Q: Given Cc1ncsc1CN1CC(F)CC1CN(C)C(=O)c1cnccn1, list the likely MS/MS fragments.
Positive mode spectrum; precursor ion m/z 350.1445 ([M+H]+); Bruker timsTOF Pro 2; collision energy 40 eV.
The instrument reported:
-----
112.022 | 100 "C5H6NS+"
208.088 | 9 "C10H11FN3O+"
85.011 | 8
221.120 | 2 "C11H14FN4+"
102.072 | 2 "C5H9FN+"
-----
